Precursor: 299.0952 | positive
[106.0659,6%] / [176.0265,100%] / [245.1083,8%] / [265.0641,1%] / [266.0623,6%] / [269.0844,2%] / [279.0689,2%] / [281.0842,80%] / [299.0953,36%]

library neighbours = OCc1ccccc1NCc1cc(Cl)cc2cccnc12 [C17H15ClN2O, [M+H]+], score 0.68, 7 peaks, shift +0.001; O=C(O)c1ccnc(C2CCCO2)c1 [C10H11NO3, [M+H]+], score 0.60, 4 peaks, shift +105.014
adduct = [M+H]+
candidate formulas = C17H15ClN2O (+2.1 ppm), C8H11FN10S (+2.1 ppm), C7H15F5N4OS (-2.5 ppm), C15H19FOS2 (+6.0 ppm), C12H15FN4O2S (-6.9 ppm); 47 CHNOPSFCl formulas within 10 ppm
formula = C17H15ClN2O
smiles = OCc1cccc(NCc2cc(Cl)cc3cccnc23)c1
name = (3-{[(6-chloroquinolin-8-yl)methyl]amino}phenyl)methanol
instrument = Bruker timsTOF Pro 2
collision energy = 20 eV
ccs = 168.6
